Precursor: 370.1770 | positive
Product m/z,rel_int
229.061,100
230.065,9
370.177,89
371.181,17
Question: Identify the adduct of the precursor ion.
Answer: [M+H]+
Question: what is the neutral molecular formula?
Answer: C20H23N3O4
Question: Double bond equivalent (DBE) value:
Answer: 11
Question: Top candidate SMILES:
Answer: Cc1c(C(=O)O)cnn1-c1ccc(C(=O)N(CC2CCOC2)C2CC2)cc1
Question: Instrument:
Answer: Bruker timsTOF Pro 2
Question: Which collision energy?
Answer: 20 eV
Question: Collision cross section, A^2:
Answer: 192.0
